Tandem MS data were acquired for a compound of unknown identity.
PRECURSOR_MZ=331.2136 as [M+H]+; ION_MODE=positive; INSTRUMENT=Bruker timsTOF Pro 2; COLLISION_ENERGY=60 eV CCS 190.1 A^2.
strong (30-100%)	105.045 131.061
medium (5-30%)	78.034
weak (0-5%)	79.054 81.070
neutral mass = 330.2056
precursor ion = C18H27N4O2+
fragments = 131.061 C8H7N2+, 78.034 C5H4N+
formula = C18H26N4O2
rdbe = 8
groups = urea, pyridine, imidazole
smiles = CC(C)OC1CC(NC(=O)NCc2cn3ccccc3n2)C1(C)C
